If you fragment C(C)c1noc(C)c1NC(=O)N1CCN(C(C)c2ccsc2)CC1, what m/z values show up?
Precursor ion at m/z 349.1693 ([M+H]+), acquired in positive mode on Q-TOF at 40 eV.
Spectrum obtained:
77.0387 (6),
87.0919 (23) <C4H11N2+>,
111.0268 (100) <C6H7S+>,
113.0227 (5),
113.0716 (4) <C5H9N2O+>,
153.0664 (3) <C7H9N2O2+>
Collision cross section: 183.5
